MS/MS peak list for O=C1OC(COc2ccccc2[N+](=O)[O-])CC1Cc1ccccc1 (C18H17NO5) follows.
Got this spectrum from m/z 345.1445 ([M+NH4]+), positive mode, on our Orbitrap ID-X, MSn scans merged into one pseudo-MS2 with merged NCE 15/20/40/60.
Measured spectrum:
MAJOR (30-100%): 91.054 115.054 117.070 128.062 143.085 145.065 189.091 328.118. MODERATE (5-30%): 57.033 78.034 133.065 171.081.
